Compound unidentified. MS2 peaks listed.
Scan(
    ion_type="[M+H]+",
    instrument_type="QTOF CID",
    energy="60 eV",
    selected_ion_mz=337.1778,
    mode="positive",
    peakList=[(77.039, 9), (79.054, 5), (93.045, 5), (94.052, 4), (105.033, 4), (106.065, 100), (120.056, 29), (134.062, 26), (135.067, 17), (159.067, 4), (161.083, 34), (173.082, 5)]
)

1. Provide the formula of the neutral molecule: C18H20N6O
2. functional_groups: amide, tertiary amine, aniline nitrogen, benzene ring, pyrrolidine, imidazole
3. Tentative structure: NC(=O)c1ccc(CN2CCC(Nc3ccc4nccn4n3)C2)cc1
